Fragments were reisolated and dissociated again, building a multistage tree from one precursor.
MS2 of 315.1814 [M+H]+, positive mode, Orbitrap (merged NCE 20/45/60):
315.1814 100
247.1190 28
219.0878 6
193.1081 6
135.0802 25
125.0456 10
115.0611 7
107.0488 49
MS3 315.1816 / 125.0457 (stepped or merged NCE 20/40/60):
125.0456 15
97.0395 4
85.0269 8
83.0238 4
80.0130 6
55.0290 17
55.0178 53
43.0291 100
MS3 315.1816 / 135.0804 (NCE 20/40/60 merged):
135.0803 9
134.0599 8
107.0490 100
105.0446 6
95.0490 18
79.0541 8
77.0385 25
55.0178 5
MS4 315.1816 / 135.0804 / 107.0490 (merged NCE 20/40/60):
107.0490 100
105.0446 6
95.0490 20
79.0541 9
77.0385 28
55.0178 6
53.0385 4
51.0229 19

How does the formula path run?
C17H23N4O2+, minus C13H18O gives C4H5N4O+
C17H23N4O2+, minus C8H12N4O gives C9H11O+, minus C2H4 gives C7H7O+
Formula: C17H22N4O2
Smiles: CCOc1ccc(Cc2n[nH]c(NC3CCCC3)nc2=O)cc1
